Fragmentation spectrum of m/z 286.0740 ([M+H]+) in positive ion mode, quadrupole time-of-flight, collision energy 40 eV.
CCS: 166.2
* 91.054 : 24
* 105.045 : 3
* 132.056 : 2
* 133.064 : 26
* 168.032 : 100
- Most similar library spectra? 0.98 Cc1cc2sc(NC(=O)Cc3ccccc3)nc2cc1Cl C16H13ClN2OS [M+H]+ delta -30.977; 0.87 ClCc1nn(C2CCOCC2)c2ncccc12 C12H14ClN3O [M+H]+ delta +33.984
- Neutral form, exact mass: 285.0669
- Candidate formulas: C15H12ClN3O (-0.6 ppm), C10H9F2N5O3 (-2.2 ppm), C8H9ClFN9 (+4.8 ppm), C9H16FNO6S (-5.3 ppm), C13H17ClNO2P (-6.4 ppm); 33 CHNOPSFCl formulas within 10 ppm
- Elemental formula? C15H12ClN3O
- Which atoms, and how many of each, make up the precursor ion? C15H13ClN3O+
- Which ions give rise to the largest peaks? 168.032 C7H7ClN3+; 91.054 C7H7+
- Substructure-indicative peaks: 91.054 = benzyl/tropylium
- Structure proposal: c12cccc(Cl)c1nc(NC(=O)Cc1ccccc1)[nH]2
